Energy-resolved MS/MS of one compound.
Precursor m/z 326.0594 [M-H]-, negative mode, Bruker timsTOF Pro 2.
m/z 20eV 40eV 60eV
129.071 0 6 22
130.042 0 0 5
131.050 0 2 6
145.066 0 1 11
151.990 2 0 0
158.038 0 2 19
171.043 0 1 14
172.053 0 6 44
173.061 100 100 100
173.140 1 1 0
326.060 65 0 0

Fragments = 173.061 C11H9O2-; 171.043 C11H7O2-; 145.066 C10H9O-; 129.071 C10H9-
Formula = C18H14ClNO3
Smiles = Cc1ccc2c(=O)cc(C(=O)Nc3ccc(Cl)cc3)oc2c1C
